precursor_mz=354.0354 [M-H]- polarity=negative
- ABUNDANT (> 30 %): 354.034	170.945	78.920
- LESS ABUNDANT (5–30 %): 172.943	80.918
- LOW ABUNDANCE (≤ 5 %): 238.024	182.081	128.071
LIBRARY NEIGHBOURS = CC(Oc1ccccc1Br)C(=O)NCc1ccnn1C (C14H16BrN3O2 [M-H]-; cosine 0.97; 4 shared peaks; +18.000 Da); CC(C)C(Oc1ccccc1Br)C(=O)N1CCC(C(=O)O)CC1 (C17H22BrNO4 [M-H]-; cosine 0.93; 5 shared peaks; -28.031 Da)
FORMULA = C15H18BrNO4
SMILES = CC(Oc1ccccc1Br)C(=O)N1CCCC(C(=O)O)C1
INSTRUMENT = Bruker timsTOF Pro 2
COLLISION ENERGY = stepped 20/40/60 eV
CCS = 172.8
